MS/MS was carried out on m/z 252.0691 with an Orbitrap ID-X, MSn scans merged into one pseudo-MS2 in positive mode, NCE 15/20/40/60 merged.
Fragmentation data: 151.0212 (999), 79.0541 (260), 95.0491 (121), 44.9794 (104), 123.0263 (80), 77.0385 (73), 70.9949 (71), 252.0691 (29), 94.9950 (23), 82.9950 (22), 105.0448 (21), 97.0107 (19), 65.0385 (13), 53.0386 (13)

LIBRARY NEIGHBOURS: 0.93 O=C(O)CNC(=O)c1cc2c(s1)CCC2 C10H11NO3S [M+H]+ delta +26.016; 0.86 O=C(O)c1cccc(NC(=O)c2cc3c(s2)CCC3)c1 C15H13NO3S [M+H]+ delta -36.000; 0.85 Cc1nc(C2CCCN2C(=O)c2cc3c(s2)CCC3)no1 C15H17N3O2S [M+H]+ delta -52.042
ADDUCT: [M+H]+
FORMULA: C12H13NO3S
GROUPS: carboxylic acid; amide; thiophene
SMILES: O=C(NC1(C(=O)O)CC1)c1cc2c(s1)CCC2
